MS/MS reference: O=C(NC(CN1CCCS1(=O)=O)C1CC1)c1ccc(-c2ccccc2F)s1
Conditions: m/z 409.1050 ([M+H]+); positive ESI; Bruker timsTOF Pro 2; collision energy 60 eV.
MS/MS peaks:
70.0661, 3 C4H8N+
94.0660, 2
96.0814, 3 C6H10N+
133.0453, 100
134.0276, 16 C4H8NO2S+
177.0178, 9 C10H6FS+
179.0332, 2 C10H8FS+
204.0286, 2 C11H7FNS+
205.0122, 86 C11H6FOS+
